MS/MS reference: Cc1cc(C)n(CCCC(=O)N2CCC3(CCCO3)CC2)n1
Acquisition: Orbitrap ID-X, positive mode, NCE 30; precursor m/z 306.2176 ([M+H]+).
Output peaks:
126.0913 116 C7H12NO+
165.1023 317 C9H13N2O+
210.1490 999 C12H20NO2+
306.2181 22 C17H28N3O2+
